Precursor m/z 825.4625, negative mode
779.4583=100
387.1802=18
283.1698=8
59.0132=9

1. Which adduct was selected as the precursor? [M+HCOO]-
2. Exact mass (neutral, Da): 780.4660
3. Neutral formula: C42H68O13
4. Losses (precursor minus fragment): CH2O2 (formic acid from the adduct) to 779.4583
5. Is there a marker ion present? 59.0132 = acetate or sugar cross-ring ion
6. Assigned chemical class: Lipids and lipid-like molecules > Prenol lipids
7. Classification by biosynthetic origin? Terpenoids / Triterpenoids
8. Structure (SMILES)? CC1OC(OC2CCC3(C)C(CCC4(C)C3C=CC3=C5CC(C)(C)CCC5(CO)C(O)CC34C)C2(C)CO)C(O)C(OC2OC(CO)C(O)C(O)C2O)C1O
9. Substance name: saikosaponin B
10. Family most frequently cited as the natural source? Apiaceae
11. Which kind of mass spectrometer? Orbitrap ID-X
12. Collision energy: NCE 20
